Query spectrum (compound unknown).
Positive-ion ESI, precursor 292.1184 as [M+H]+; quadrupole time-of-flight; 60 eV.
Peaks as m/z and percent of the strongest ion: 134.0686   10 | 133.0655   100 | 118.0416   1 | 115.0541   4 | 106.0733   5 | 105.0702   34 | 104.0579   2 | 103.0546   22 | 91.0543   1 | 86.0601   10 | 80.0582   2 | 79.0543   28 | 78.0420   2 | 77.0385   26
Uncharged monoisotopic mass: 291.1107
Identify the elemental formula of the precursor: C15H18NO5+
Which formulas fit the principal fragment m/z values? 133.0655 C9H9O+; 105.0702 C8H9+; 103.0546 C8H7+; 79.0543 C6H7+; 77.0385 C6H5+
Fragment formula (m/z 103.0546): C8H7+
To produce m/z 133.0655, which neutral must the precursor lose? C6H9NO4
Neutral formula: C15H17NO5
2D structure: O=C(O)C1CN(C(=O)Cc2ccc3c(c2)CCO3)CCO1
What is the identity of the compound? 4-[2-(2,3-dihydro-1-benzofuran-5-yl)acetyl]morpholine-2-carboxylic acid
